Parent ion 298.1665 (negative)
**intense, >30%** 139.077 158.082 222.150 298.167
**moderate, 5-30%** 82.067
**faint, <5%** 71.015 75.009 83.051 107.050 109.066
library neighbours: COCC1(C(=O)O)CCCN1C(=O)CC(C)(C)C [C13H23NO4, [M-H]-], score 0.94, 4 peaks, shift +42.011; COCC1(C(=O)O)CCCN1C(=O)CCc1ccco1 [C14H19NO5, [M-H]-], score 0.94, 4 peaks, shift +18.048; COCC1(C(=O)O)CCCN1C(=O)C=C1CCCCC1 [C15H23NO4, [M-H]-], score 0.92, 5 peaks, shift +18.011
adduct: [M-H]-
candidate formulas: C8H25N7O3S (-0.6 ppm), C15H25NO5 (+1.7 ppm), C14H26N3O2P (-8.3 ppm), C13H24F3NO3 (+9.9 ppm); 16 CHNOPSFCl formulas within 10 ppm
formula: C15H25NO5
fragments: 222.150 C13H20NO2-, 158.082 C7H12NO3-, 139.077 C8H11O2-
smiles: C1CCN(C(=O)CCC2CCOCC2)C1(COC)C(=O)O
instrument: Bruker timsTOF Pro 2
collision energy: 20/40/60 eV combined
ccs: 171.8
